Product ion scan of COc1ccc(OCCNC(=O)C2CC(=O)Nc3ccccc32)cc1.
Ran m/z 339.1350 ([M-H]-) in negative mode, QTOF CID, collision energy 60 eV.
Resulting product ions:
108.022: 1000 <C6H4O2->
116.051: 67 <C8H6N->
144.046: 85 <C9H6NO->
146.061: 47 <C9H8NO->
CCS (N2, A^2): 180.5
